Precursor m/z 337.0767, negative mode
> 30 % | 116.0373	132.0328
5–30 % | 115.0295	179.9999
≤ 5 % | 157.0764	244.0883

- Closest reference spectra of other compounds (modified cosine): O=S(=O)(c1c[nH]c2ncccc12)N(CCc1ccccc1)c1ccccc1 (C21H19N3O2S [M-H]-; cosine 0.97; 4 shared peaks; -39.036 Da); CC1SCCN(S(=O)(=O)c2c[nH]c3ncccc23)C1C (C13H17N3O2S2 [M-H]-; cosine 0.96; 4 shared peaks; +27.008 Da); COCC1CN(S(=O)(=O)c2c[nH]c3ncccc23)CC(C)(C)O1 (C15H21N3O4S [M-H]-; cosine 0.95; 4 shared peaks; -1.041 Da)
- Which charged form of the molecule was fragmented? [M-H]-
- Formula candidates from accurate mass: C11H13F3N4O5 (+0.5 ppm), C17H14N4O2S (+0.7 ppm), C13H10N10S (+8.6 ppm), C14H15ClF4N2O (+9.1 ppm); 102 CHNOPSFCl formulas within 10 ppm
- Identify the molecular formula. C17H14N4O2S
- Label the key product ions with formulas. 179.9999 C7H4N2O2S-; 116.0373 C7H4N2-; 115.0295 C7H3N2-
- Inferred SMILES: CN(c1ccc2ccccc2n1)S(=O)(=O)c1c[nH]c2ncccc12
- Instrument: Bruker timsTOF Pro 2
- CE: 40 eV
- CCS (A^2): 176.1
